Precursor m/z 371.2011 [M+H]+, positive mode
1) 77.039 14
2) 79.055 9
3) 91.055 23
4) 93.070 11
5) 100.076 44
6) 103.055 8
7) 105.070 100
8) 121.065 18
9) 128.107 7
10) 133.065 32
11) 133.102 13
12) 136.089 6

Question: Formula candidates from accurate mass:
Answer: C18H30N2O4S (+3.2 ppm), C19H31FN2S2 (+6.9 ppm), C19H31O5P (+7.9 ppm); 59 CHNOPSFCl formulas within 10 ppm
Question: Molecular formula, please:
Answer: C18H30N2O4S
Question: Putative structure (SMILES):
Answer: COc1cc(C)c(C(C)C)cc1S(=O)(=O)NCCCN1CCOCC1
Question: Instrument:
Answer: Bruker timsTOF Pro 2
Question: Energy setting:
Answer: 60 eV
Question: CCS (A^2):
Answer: 189.2
